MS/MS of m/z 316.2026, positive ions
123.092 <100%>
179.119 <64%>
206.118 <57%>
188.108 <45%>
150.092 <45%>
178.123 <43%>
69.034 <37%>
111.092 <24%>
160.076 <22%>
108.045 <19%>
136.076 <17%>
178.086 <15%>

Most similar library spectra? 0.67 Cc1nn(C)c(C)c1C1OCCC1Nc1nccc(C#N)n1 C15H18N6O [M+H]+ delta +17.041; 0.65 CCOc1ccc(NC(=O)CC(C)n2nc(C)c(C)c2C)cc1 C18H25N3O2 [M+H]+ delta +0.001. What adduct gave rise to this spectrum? [M+H]+. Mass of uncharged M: 315.1947. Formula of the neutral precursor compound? C18H25N3O2. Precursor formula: C18H26N3O2+. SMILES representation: CCOc1ccc(NC(=O)C(C)Cn2nc(C)c(C)c2C)cc1. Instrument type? Bruker timsTOF Pro 2. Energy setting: 40 eV. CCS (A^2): 184.9.
